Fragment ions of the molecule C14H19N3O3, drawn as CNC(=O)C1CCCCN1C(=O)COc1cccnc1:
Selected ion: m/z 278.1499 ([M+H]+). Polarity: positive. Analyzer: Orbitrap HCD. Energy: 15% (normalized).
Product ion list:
| m/z | rel. int. | ion |
|---|---|---|
| 96.044 | 5 | C5H6NO+ |
| 183.113 | 7 | C9H15N2O2+ |
| 219.113 | 77 | C12H15N2O2+ |
| 247.108 | 100 | C13H15N2O3+ |
| 278.150 | 33 | C14H20N3O3+ |
